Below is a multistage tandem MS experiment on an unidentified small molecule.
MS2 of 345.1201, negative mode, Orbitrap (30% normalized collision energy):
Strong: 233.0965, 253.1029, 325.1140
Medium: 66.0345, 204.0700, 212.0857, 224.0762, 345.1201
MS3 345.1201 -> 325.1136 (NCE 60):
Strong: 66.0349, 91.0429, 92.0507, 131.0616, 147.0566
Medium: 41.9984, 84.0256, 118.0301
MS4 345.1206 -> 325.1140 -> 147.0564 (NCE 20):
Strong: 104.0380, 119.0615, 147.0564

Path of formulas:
C14H19F2N4O2S- -(FH)-> C14H18FN4O2S- -(C6H11FN2OS)-> C8H7N2O-
Precursor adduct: [M-H]-
Which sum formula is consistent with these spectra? C14H20F2N4O2S
Give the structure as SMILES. FC1(F)CCN(C(=O)Nc2ccc(S(=O)(=NC)N(C)C)cc2)C1
